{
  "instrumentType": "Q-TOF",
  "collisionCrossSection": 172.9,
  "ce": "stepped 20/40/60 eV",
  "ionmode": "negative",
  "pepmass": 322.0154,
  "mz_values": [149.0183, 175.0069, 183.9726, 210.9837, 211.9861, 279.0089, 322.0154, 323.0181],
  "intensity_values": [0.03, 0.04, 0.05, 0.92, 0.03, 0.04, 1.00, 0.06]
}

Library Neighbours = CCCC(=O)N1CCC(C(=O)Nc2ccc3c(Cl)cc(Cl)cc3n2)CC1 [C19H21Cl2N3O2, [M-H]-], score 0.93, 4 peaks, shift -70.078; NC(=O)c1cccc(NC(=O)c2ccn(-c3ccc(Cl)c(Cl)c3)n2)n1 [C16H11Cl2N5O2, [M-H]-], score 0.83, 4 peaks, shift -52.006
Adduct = [M-H]-
Neutral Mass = 323.0228
Formula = C14H11Cl2N3O2
Precursor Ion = C14H10Cl2N3O2-
Fragments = 279.0089 C13H9Cl2N2O-; 210.9837 C9H5Cl2N2-; 175.0069 C9H4ClN2-
Groups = amide, lactam, benzene ring, pyridine, aryl chloride
Smiles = n1c(NC(=O)C2CNC(=O)C2)ccc2c(Cl)ccc(Cl)c12
